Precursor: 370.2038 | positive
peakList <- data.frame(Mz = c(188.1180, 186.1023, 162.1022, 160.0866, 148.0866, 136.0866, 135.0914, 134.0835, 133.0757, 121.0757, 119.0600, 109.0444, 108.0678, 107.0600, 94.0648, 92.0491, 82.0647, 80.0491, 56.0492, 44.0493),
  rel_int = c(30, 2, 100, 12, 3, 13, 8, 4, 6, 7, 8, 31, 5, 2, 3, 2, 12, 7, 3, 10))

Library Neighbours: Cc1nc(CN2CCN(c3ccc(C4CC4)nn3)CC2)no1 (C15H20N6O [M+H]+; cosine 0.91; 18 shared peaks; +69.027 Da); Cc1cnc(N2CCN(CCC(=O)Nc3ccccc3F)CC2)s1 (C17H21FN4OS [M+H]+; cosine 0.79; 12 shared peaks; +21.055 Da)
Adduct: [M+H]+
Candidate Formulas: C20H24FN5O (+0.1 ppm), C12H28FN7O3S (+1.9 ppm), C18H29FN3O2P (-4.4 ppm); 23 CHNOPSFCl formulas within 5 ppm
Formula: C20H24FN5O
Precursor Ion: C20H25FN5O+
Fragments: 188.1180 C11H14N3+, 162.1022 C9H12N3+, 136.0866 C7H10N3+, 109.0444 C7H6F+, 82.0647 C5H8N+
Smiles: O=C(CN1CCN(c2ccc(C3CC3)nn2)CC1)NCc1ccc(F)cc1
Instrument: Orbitrap ID-X
Collision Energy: NCE 60%
